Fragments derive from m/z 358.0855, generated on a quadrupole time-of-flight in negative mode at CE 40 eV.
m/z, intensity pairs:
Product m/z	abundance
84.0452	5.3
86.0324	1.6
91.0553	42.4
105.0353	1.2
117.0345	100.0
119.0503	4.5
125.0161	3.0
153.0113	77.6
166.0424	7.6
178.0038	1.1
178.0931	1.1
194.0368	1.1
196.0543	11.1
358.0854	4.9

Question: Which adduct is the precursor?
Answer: [M-H]-
Question: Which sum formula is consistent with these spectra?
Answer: C19H18ClNO4
Question: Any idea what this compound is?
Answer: 4-{2-[2-(2-chlorophenyl)morpholin-4-yl]-2-oxoethyl}benzoic acid
Question: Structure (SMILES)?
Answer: O=C(O)c1ccc(CC(=O)N2CCOC(c3ccccc3Cl)C2)cc1
